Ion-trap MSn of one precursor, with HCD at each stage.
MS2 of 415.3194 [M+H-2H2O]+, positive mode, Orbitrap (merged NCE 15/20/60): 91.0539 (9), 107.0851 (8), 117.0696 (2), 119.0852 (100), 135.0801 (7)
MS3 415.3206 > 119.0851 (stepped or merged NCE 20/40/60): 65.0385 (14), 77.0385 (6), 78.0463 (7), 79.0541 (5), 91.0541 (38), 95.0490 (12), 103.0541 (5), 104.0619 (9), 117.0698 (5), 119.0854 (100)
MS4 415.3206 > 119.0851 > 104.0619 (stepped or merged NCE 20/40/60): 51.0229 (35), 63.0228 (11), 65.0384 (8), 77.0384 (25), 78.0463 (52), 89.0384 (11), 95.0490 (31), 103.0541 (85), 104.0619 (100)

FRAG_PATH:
C27H43O3+ -(C18H32O3)-> C9H11+ -(CH3)-> C8H8+
Formula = C27H46O5
Smiles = CCC1C(O)C2C(CC(O)C3(C)C(C(C)CC(C)C(=O)O)CCC23)C2(C)CCC(O)CC12
